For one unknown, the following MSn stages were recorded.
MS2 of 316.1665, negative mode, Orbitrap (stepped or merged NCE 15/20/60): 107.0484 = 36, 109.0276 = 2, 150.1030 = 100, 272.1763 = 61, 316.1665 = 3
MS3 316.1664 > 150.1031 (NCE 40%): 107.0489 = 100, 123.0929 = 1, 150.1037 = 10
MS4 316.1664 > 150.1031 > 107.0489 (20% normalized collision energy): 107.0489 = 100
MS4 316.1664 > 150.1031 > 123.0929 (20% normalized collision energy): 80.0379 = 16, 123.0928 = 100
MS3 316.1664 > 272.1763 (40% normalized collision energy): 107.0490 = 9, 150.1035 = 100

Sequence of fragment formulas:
C17H22N3O3- -(C9H10O3)-> C8H12N3- -(C3H7)-> C5H5N3-
C17H22N3O3- -(C9H10O3)-> C8H12N3- -(CHN)-> C7H11N2-
C17H22N3O3- -(CO2)-> C16H22N3O-
Q: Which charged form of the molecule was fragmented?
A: [M-H]-
Q: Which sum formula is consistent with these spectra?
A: C17H23N3O3
Q: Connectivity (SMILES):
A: OC(=O)C1(C(=O)Nc2cnc(CC(C)C)nc2)CC2(CCC2)C1
